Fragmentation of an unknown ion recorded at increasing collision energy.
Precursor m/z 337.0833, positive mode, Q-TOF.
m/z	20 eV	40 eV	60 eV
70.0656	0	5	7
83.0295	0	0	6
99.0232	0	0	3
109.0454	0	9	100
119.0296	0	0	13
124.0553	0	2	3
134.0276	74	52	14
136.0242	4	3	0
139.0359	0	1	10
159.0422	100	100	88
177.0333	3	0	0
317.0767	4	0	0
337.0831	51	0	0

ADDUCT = [M+H]+
FRAGMENTS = 159.0422 C8H6F3+, 139.0359 C8H5F2+, 134.0276 C4H8NO2S+, 119.0296 C8H4F+
FORMULA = C13H15F3N2O3S
SMILES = O=C(CN1CCCS1(=O)=O)NCc1ccc(C(F)(F)F)cc1
